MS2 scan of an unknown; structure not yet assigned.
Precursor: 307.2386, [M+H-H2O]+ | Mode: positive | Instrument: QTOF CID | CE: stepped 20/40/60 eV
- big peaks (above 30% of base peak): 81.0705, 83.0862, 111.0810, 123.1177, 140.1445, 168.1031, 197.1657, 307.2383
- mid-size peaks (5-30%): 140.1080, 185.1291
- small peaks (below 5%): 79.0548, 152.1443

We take [M+H-H2O]+, so the intact neutral weighs 307.2386 + 17.0033 = 324.2419 Da.
Candidate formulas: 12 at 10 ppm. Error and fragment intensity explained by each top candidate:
C11H32N8OS -0.3 ppm, 71%
C18H32N2O3 +1.8 ppm, 100%
C12H33N6O2P +5.0 ppm, 77%
C11H29FN8O2 +6.6 ppm, 77%
C18H32N2O3 accounts for m/z 168.1031 as C9H14NO2+, something the runner-up C12H33N6O2P cannot do.
Final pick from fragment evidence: C18H32N2O3, at +1.8 ppm, RDBE 4.
Main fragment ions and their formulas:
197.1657 C11H21N2O+, loss of C7H10O
168.1031 C9H14NO2+, loss of C9H17N
140.1445 C9H18N+, loss of C9H13NO2
123.1177 C9H15+, loss of C9H16N2O2
81.0705 C6H9+, loss of C12H22N2O2
Fragmentation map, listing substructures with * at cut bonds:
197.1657 *NCC(=O)NCC(*)(C)C1CCCCC1
168.1031 *C(=O)CNC(=O)CC1CCCC1
140.1445 *NCC(*)(C)C1CCCCC1
123.1177 *CC(*)(C)C1CCCCC1
Confirmed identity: N-(2-cyclohexyl-2-hydroxypropyl)-2-(2-cyclopentylacetamido)acetamide, C18H32N2O3, CC(O)(CNC(=O)CNC(=O)CC1CCCC1)C1CCCCC1
